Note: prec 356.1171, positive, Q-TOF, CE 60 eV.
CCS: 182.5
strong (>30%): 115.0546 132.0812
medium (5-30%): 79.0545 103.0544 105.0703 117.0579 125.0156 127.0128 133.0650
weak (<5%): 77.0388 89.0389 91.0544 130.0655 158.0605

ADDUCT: [M+H-H2O]+
NEUTRAL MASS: 373.1193
FRAGMENTS: 133.0650 C9H9O+, 132.0812 C9H10N+, 125.0156 C7H6Cl+, 117.0579 C8H7N+, 115.0546 C9H7+, 105.0703 C8H9+, 103.0544 C8H7+, 79.0545 C6H7+
FORMULA: C19H20ClN3O3
SMILES: O=C(CNC(=O)NCc1ccc(Cl)cc1)NC1c2ccccc2CC1O
